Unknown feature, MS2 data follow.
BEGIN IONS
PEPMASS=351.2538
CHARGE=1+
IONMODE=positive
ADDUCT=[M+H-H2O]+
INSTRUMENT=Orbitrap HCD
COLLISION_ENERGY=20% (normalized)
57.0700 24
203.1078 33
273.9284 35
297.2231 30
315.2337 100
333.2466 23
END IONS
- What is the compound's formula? C21H36O5
- So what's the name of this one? Carboprost
- Structure, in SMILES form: CCCCCC(C)(O)C=CC1C(O)CC(O)C1CC=CCCCC(=O)O
